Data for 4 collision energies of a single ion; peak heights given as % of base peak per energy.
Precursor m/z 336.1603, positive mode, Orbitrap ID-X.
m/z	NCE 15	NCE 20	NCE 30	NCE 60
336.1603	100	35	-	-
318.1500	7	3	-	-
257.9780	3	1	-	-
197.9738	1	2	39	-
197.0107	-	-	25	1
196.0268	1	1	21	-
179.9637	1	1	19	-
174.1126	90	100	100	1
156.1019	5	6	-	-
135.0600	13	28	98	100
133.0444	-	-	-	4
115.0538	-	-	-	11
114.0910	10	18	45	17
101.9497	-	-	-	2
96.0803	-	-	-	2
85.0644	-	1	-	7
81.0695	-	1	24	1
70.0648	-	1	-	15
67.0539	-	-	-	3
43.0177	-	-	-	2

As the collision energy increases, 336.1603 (C18H23FNO4+) gives way to 135.0600 (C9H8F+) as the dominant ion.
Q: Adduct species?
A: [M+H]+
Q: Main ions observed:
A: 174.1126 C8H16NO3+, 135.0600 C9H8F+, 115.0538 C9H7+, 114.0910 C6H12NO+, 70.0648 C4H8N+
Q: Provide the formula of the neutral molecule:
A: C18H22FNO4
Q: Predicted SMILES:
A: O=C(O)CCN(CC1CCCO1)C(=O)C1CCc2cc(F)ccc21
